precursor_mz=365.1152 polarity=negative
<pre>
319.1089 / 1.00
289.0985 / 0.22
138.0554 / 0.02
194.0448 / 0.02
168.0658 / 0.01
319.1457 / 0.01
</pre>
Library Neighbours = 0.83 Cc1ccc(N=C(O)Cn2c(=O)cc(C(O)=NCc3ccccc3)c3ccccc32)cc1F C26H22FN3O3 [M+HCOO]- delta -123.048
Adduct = [M+HCOO]-
Neutral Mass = 320.1172
Candidate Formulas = C16H17FN2O4 (-0.7 ppm), C10H18FN6O3P (+2.5 ppm), C9H14F2N8O3 (+4.1 ppm), C11H20N4O5S (+4.9 ppm); 29 CHNOPSFCl formulas within 5 ppm
Formula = C16H17FN2O4
Precursor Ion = C17H18FN2O6-
Fragments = 319.1089 C16H16FN2O4-; 289.0985 C15H14FN2O3-
Smiles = c1c(OC)c(=O)cc(CO)n1CC(=O)NCc1ccc(F)cc1
Instrument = Orbitrap ID-X
Collision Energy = 20% (normalized)
